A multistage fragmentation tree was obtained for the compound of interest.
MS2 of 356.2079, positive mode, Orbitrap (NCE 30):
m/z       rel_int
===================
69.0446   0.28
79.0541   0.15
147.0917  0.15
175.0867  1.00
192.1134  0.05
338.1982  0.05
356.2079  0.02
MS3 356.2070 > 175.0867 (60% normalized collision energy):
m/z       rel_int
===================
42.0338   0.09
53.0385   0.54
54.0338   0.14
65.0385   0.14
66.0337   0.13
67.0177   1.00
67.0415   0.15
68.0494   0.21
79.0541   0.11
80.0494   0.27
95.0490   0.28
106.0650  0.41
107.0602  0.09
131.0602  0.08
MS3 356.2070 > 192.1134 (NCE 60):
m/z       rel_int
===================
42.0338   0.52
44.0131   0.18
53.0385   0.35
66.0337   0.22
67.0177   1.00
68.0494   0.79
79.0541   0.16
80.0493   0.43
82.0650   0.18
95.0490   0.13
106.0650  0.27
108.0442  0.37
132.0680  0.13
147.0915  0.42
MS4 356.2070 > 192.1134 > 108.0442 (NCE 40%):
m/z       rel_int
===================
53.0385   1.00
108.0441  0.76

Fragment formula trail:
C19H26N5O2+ -(C9H15N3O)-> C10H11N2O+
C19H26N5O2+ -(C9H12N2O)-> C10H14N3O+ -(C4H8N2)-> C6H6NO+
Adduct: [M+H]+
Formula: C19H25N5O2
Smiles: C1(NC(=O)c2c(C)nc(C3CC3)nc2C)CC(Cn2cccn2)CC1O
